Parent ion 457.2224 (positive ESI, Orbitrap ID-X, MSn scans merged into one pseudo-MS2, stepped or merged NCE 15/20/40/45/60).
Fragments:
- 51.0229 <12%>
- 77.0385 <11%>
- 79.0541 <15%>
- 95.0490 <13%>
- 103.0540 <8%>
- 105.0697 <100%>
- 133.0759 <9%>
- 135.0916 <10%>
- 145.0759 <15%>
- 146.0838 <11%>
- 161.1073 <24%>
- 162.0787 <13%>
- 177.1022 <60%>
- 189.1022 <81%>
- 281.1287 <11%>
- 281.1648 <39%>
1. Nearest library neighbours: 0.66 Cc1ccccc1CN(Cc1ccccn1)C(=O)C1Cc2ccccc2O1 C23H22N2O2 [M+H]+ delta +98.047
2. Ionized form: [M+H]+
3. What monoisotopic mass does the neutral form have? 456.2161
4. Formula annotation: C27H28N4O3
5. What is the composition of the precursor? C27H29N4O3+
6. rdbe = 16
7. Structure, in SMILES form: Cc1ccc(CNC(=O)c2cccc(CNC(=O)Nc3ccc4c(c3)CCC(=O)N4C)c2)cc1
